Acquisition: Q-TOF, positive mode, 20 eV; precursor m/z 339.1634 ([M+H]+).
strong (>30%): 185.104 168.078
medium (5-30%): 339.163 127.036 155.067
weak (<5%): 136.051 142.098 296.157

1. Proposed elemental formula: C16H20F2N4O2
2. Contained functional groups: methoxy; urea; benzene ring; pyrazole; aryl fluoride
3. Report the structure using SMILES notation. CCC(NC(=O)Nc1ccn(CCOC)n1)c1cc(F)ccc1F
